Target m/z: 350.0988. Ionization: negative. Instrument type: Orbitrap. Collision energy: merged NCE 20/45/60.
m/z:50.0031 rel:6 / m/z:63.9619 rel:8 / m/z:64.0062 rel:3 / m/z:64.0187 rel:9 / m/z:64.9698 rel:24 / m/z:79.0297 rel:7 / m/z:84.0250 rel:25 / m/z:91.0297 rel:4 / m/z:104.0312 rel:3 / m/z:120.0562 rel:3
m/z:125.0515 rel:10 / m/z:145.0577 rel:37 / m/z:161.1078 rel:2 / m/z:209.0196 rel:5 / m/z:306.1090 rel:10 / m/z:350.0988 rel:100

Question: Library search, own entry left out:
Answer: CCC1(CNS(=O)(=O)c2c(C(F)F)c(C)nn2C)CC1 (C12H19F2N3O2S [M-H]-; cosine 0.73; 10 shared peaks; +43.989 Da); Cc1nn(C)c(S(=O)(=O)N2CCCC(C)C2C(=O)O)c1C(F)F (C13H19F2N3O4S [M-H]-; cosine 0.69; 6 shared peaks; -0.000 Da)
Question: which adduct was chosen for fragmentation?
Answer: [M-H]-
Question: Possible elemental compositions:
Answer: C13H19F2N3O4S (-1.0 ppm), C10H17F4N3O6 (+2.1 ppm), C27H13N (+3.6 ppm); 46 CHNOPSFCl formulas within 5 ppm
Question: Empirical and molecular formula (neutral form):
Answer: C13H19F2N3O4S
Question: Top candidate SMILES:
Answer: Cc1nn(C)c(S(=O)(=O)N2CCCC(CC(=O)O)C2)c1C(F)F
